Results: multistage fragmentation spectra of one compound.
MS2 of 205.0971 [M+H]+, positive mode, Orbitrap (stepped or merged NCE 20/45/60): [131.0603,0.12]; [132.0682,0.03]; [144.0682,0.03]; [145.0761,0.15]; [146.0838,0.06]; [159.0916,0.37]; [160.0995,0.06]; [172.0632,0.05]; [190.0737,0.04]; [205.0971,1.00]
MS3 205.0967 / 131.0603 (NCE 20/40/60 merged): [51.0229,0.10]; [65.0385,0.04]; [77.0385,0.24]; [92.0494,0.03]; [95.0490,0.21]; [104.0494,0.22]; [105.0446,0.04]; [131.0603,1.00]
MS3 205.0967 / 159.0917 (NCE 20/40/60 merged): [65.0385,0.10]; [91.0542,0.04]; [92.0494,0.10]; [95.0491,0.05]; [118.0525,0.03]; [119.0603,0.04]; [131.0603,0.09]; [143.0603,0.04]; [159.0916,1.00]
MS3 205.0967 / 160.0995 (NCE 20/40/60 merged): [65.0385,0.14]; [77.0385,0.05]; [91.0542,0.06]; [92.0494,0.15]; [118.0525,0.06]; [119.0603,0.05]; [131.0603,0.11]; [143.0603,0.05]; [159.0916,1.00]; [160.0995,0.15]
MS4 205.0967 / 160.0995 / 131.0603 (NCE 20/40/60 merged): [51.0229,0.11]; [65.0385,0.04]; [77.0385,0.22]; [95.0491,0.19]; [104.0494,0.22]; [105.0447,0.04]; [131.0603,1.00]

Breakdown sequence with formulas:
C11H13N2O2+, minus C3H6O2 gives C8H7N2+
C11H13N2O2+, minus CH2O2 gives C10H11N2+
C11H13N2O2+, minus CHO2 gives C10H12N2+, minus C2H5 gives C8H7N2+
formula: C11H12N2O2
smiles: CCc1nc2ccccc2n1CC(=O)O
